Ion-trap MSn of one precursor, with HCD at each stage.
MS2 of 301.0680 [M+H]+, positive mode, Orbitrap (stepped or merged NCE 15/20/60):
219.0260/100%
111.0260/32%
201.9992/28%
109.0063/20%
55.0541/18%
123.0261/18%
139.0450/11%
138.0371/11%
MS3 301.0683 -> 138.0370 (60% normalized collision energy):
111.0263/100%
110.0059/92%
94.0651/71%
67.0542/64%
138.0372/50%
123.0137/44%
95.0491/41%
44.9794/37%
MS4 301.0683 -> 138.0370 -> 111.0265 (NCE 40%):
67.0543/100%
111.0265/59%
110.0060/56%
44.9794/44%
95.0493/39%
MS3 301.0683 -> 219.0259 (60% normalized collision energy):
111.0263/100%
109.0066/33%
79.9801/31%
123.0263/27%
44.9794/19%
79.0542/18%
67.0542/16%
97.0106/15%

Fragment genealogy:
C12H17N2O3S2+ -(C5H9NO3S)-> C7H8NS+ -(CHN)-> C6H7S+
C12H17N2O3S2+ -(C5H6O)-> C7H11N2O2S2+
Question: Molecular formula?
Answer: C12H16N2O3S2
Question: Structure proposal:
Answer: c12sccc1CN(S(=O)(=O)NC(=O)CC1CC1)CC2
